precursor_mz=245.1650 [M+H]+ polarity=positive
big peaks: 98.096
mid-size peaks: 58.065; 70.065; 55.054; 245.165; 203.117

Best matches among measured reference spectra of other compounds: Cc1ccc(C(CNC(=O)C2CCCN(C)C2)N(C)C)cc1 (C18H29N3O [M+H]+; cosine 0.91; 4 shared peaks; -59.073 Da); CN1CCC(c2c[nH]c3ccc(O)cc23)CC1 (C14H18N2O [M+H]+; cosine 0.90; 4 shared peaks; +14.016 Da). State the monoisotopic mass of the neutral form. 244.1576. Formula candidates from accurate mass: C15H20N2O (+0.7 ppm), C12H21FN2O2 (-4.0 ppm). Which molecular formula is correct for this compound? C15H20N2O. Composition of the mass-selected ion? C15H21N2O+. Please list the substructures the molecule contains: tertiary amine; pyridine; piperidine. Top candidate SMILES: C=CCCN1CC2CC(C1)c1cccc(=O)n1C2. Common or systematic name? Rhombifoline. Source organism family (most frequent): Fabaceae. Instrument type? Orbitrap ID-X. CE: NCE 45.
